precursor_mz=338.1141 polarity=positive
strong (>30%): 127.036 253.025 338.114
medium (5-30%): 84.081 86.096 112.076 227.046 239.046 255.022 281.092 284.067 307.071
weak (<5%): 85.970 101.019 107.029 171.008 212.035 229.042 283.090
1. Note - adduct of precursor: [M+H]+
2. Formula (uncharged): C16H17F2N3OS
3. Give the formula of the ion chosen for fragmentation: C16H18F2N3OS+
4. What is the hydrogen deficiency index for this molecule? 9
5. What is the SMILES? c1cc(F)c(Cc2cnc(NC(=O)N(C)CC3CC3)s2)c(F)c1
6. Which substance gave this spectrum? 3-(cyclopropylmethyl)-1-{5-[(2,6-difluorophenyl)methyl]-1,3-thiazol-2-yl}-3-methylurea
7. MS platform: Bruker timsTOF Pro 2
8. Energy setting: stepped 20/40/60 eV
9. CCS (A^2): 177.8
